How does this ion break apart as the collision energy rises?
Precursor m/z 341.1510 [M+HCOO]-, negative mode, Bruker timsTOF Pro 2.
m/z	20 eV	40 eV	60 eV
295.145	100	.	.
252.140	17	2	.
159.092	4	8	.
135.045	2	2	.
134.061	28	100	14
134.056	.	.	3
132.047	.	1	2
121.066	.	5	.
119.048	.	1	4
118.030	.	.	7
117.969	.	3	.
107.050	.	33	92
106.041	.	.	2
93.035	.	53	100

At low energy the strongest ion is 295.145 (C18H19N2O2-), but at high energy 93.035 (C6H5O-) outgrows it.
fragments: 295.145 C18H19N2O2-, 252.140 C17H18NO-, 134.061 C8H8NO-, 107.050 C7H7O-, 93.035 C6H5O-
formula: C18H20N2O2
smiles: CCc1ccccc1CNC(=O)NC1COc2ccccc21
